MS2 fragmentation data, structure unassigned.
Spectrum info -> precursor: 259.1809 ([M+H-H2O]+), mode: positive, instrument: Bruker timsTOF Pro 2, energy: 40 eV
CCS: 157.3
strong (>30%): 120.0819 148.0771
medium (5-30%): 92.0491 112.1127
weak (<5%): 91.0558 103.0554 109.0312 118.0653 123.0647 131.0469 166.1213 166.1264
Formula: C16H24N2O2
Smiles: CC(C)(O)C1CCCN1C(=O)CCCc1ccccn1
